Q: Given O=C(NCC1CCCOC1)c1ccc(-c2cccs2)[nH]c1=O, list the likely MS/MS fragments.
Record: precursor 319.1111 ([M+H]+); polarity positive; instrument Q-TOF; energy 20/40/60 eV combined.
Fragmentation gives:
strong (>30%): 204.012 [C10H6NO2S+] 319.112 [C16H19N2O3S+]
medium (5-30%): 120.008 [C6H2NO2+] 121.011 133.011 148.022 [C8H6NS+] 203.027 [C10H7N2OS+] 206.009
